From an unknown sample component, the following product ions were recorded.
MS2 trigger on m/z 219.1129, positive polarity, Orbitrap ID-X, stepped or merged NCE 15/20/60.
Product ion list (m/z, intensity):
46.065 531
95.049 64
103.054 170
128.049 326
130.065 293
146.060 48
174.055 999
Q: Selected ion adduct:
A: [M+H]+
Q: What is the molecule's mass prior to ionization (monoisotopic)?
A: 218.1055
Q: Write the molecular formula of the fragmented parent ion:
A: C12H15N2O2+
Q: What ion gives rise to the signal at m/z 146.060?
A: C9H8NO+
Q: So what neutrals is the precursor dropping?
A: C2H7N (dimethylamine or ethylamine) to 174.055
Q: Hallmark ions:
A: 130.065 = indolylmethyl (quinolinium)
Q: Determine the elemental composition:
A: C12H14N2O2
Q: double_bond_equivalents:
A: 7
Q: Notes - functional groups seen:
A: carboxylic acid; tertiary amine; benzene ring; indole
Q: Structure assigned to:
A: 3-[(dimethylamino)methyl]-1H-indole-6-carboxylic acid
Q: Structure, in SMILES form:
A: CN(C)Cc1c[nH]c2cc(C(=O)O)ccc12
